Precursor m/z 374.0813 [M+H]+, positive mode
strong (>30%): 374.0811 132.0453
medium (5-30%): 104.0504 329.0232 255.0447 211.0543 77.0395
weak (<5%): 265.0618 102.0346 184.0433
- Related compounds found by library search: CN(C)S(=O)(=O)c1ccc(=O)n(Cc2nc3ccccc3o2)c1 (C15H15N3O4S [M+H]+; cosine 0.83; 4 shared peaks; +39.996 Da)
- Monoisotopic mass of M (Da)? 373.0732
- Which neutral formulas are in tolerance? C17H15N3O5S (+2.1 ppm), C19H17Cl2N3O (-2.3 ppm), C10H17F5NO6P (+7.1 ppm), C21H7N7O (+7.5 ppm), C11H20NO11P (-9.0 ppm); 143 CHNOPSFCl formulas within 10 ppm
- Formula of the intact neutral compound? C17H15N3O5S
- Which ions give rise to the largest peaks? 329.0232 C15H9N2O5S+; 255.0447 C10H11N2O4S+; 132.0453 C8H6NO+; 104.0504 C7H6N+; 77.0395 C6H5+
- In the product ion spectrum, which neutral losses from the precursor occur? C2H7N (dimethylamine or ethylamine) to 329.0232
- Elucidated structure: CN(C)S(=O)(=O)c1ccc2c(c1)oc(=O)n2Cc1nc2ccccc2o1
- Instrument: Bruker timsTOF Pro 2
- Energy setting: 20/40/60 eV combined
- CCS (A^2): 190.6
